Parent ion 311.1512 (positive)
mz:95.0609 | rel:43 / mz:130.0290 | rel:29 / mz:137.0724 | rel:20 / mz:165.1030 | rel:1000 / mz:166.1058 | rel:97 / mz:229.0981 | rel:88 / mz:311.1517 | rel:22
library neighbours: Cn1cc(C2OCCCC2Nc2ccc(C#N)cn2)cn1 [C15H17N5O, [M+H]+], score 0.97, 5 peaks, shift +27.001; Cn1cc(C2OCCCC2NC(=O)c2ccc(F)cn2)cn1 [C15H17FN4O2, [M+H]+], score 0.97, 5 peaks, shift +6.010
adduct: [M+H]+
neutral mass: 310.1430
candidate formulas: C9H20ClFN8O (+2.1 ppm), C17H18N4O2 (+3.1 ppm), C9H19F5N4O2 (+3.6 ppm), C14H24F2O3S (+8.1 ppm); 32 CHNOPSFCl formulas within 10 ppm
formula: C17H18N4O2
fragments: 229.0981 C13H13N2O2+, 165.1030 C9H13N2O+, 95.0609 C5H7N2+
rdbe: 11
groups: amide, nitrile, benzene ring, pyrazole
smiles: Cn1cc(C2OCCCC2NC(=O)c2ccc(C#N)cc2)cn1
instrument: Bruker timsTOF Pro 2
collision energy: 20 eV
ccs: 182.0
